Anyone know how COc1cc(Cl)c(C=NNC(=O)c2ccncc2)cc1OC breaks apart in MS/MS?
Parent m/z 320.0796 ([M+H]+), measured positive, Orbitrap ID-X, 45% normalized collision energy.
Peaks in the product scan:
# m/z (Th),Rel. Int.,Ion
79.0411,35,C5H5N+
80.0488,100,C5H6N+
95.0598,13,C5H7N2+
105.0441,21,C6H5N2+
106.0281,8,C6H4NO+
111.0309,6,
120.0551,11,C6H6N3+
121.0391,81,C6H5N2O+
123.0547,80,C6H7N2O+
183.0080,8,
198.0315,12,C9H9ClNO2+
200.0471,7,C9H11ClNO2+
